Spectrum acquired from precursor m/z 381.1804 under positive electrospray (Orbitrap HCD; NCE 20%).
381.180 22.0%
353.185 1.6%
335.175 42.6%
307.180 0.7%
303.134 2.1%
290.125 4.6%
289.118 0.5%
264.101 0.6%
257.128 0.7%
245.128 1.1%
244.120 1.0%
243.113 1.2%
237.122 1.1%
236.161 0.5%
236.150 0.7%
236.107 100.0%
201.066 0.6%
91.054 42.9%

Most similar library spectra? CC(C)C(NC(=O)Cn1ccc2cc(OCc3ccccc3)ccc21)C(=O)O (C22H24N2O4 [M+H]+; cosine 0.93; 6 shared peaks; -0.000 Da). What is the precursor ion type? [M+H]+. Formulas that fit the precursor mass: C22H24N2O4 (-1.3 ppm), C15H29F4O4P (-2.2 ppm), C17H33ClN2OS2 (+2.2 ppm), C14H29Cl2F3N4 (+2.6 ppm); 42 CHNOPSFCl formulas within 5 ppm. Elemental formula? C22H24N2O4. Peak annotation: 335.175 C21H23N2O2+; 290.125 C15H18N2O4+; 236.107 C16H14NO+; 91.054 C7H7+. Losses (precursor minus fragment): CH2O2 (formic acid (or H2O + CO)) to 335.175. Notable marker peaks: 91.054 = benzyl/tropylium. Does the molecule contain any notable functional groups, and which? carboxylic acid, amide, benzene ring, indole. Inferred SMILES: CC(C)C(NC(=O)Cn1ccc2ccc(OCc3ccccc3)cc21)C(=O)O.
